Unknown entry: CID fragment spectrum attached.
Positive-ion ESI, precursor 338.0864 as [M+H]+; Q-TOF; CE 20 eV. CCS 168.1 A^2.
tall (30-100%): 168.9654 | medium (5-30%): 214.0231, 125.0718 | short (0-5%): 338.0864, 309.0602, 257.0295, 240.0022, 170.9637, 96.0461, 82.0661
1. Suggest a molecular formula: C15H20BrN3O
2. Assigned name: 3-[(1R,5S,6R)-3-azabicyclo[3.1.0]hexan-6-yl]-1-[(2-bromophenyl)methyl]-1-ethylurea
3. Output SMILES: CCN(Cc1ccccc1Br)C(=O)NC1C2CNCC21
